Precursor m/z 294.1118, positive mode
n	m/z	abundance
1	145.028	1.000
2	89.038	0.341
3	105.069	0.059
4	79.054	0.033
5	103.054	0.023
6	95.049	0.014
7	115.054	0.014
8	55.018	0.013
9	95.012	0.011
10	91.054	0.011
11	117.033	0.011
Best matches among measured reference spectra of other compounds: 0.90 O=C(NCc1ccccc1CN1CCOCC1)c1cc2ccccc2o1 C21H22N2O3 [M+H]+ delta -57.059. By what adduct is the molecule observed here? [M+H-H2O]+. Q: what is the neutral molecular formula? C18H17NO4. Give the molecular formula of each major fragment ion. 145.028 C9H5O2+, 105.069 C8H9+, 89.038 C7H5+, 79.054 C6H7+. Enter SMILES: O=C(NCC(O)(c1ccco1)C1CC1)c1cc2ccccc2o1. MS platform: Orbitrap ID-X. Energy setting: NCE 60.
